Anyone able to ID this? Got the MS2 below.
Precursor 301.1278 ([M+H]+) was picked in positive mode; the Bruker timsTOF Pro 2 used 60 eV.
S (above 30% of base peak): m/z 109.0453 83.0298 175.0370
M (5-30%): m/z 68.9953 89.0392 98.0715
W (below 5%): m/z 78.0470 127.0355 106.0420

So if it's [M+H]+, the molecule itself is 301.1278 - 1.0073 = 300.1205 Da.
Accurate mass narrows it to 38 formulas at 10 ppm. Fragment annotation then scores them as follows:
C13H15F3N4O +2.4 ppm, 100%
C15H21FO3S +3.3 ppm, 81%
C13H18F2N4S -5.0 ppm, 74%
C16H14F2N4 +6.2 ppm, 92%
C12H17FN4O4 -9.5 ppm, 81%
The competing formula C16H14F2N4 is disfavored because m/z 68.9953, explained by C13H15F3N4O as CF3+, is not a subformula ion of it.
C13H15F3N4O accounts for the largest share of fragment intensity and is selected (+2.4 ppm, RDBE 7).
Taking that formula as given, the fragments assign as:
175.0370 C8H6F3O+, loss of C5H10N4
98.0715 C4H8N3+, loss of C9H8F3NO
68.9953 CF3+, loss of C12H16N4O
Likely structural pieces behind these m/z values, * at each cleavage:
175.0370 *Cc1cccc(OC(F)(F)F)c1
98.0715 *Cc1n[nH]c(C)n1
68.9953 *C(F)(F)F
Verdict: Cc1nc(CCNCc2cccc(OC(F)(F)F)c2)n[nH]1 (formula C13H15F3N4O).
